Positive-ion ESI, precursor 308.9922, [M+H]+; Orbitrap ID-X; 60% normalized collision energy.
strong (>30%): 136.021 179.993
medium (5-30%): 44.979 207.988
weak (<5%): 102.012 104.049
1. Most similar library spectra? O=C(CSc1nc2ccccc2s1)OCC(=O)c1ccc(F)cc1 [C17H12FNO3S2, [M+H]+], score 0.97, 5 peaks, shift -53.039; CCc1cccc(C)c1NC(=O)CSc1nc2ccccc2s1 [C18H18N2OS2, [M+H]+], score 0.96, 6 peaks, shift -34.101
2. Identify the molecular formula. C11H8N4OS3
3. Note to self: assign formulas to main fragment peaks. 207.988 C9H6NOS2+; 179.993 C8H6NS2+; 136.021 C7H6NS+; 44.979 CHS+
4. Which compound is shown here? 2-(1,3-benzothiazol-2-ylsulfanyl)-N-(1,3,4-thiadiazol-2-yl)acetamide
5. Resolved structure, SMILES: O=C(CSc1nc2ccccc2s1)Nc1nncs1
